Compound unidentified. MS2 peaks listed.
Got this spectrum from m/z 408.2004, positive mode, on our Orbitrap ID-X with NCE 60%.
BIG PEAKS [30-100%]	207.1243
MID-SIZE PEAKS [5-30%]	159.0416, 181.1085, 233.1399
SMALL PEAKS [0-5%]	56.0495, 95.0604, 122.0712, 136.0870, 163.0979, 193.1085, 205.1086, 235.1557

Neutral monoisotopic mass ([M+H]+): 408.2004 - 1.0073 = 407.1931 Da
Formula: C20H24F3N5O, -0.4 ppm, RDBE 10 (one of 44 candidates at 5 ppm).
The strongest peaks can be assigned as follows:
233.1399 C12H17N4O+, loss of C8H8F3N
207.1243 C10H15N4O+, loss of C10H10F3N
181.1085 C8H13N4O+, loss of C12H12F3N
163.0979 C8H11N4+, loss of C12H14F3NO
159.0416 C8H6F3+, loss of C12H19N5O
136.0870 C7H10N3+, loss of C13H15F3N2O
Taken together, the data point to FC(F)(F)c1cccc(CN2CCN(c3nccc(N4CCOCC4)n3)CC2)c1 (C20H24F3N5O).
